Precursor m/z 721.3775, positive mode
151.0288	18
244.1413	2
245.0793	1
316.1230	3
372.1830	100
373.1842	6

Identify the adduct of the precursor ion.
[2M+Na]+
Which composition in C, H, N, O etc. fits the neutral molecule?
C17H27N5OS
MS2 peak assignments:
372.1830 C17H27N5NaOS+
Connectivity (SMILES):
CN(Cc1nccs1)C(=O)Nc1cc(C(C)(C)C)nn1C(C)(C)C
Instrument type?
Bruker timsTOF Pro 2
Energy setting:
40 eV
CCS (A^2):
263.9
